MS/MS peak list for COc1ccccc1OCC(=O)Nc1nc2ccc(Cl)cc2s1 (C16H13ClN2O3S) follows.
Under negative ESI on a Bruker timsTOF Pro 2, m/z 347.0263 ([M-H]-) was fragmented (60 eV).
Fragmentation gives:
#m/z (Th)	RA	assignment
108.022	100
118.983	5
123.045	3	C7H7O2-
131.990	3
145.994	8	C7H2N2S-
181.971	54	C7H3ClN2S-
